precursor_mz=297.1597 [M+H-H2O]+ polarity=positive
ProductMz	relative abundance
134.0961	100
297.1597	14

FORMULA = C18H22N2O3
NAME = 1-(4-ethoxyphenyl)-3-(2-hydroxy-2-phenylpropyl)urea
SMILES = CCOc1ccc(NC(=O)NCC(C)(O)c2ccccc2)cc1
INSTRUMENT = Orbitrap ID-X
COLLISION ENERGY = NCE 20
